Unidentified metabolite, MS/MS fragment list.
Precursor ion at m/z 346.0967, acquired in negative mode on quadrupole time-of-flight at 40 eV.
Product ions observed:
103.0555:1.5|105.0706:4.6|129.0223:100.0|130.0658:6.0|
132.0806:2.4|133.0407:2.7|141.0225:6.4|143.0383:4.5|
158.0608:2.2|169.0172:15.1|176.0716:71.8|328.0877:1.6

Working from [M-H]-: M = 346.0967 + 1.0073 = 347.1040 Da.
At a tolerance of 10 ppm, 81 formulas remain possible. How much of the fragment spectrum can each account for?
C12H15F2N5O5 -0.4 ppm, 100%
C17H18ClN3O3 +0.9 ppm, 100%
C16H18N3O4P +1.4 ppm, 100%
C15H14FN5O4 +2.9 ppm, 100%
Fragments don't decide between C17H18ClN3O3 and C12H15F2N5O5 here. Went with C17H18ClN3O3 (+0.9 ppm, RDBE 10).
Diagnostic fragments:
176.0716 C10H10NO2-, loss of C7H7ClN2O
169.0172 C7H6ClN2O-, loss of C10H11NO2
143.0383 C6H8ClN2-, loss of C11H9NO3
141.0225 C6H6ClN2-, loss of C11H11NO3
130.0658 C9H8N-, loss of C8H9ClN2O3
129.0223 C5H6ClN2-, loss of C12H11NO3
105.0706 C8H9-, loss of C9H8ClN3O3
Fragment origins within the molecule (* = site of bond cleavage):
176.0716 *N1Cc2ccccc2CC1C(=O)O
169.0172 *C(=O)Cn1nc(C)c(Cl)c1C
143.0383 *Cn1nc(C)c(Cl)c1C
141.0225 *Cn1nc(C)c(Cl)c1C
So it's Cc1nn(CC(=O)N2Cc3ccccc3CC2C(=O)O)c(C)c1Cl, which fits C17H18ClN3O3.
